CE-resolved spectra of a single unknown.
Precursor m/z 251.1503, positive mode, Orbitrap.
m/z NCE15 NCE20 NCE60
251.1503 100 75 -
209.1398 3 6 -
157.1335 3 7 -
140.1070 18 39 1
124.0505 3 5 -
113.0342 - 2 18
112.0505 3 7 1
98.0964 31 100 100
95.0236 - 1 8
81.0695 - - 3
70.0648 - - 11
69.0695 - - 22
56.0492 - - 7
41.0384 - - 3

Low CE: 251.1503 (C12H19N4O2+) most intense. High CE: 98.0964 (C6H12N+) most intense.
Adduct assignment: [M+H]+
Base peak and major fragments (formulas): 140.1070 C8H14NO+; 98.0964 C6H12N+; 70.0648 C4H8N+; 69.0695 C5H9+
Give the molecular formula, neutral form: C12H18N4O2
Canonical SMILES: n1c[nH]c(C(=O)NC2CCN(C(C)=O)CC2C)c1
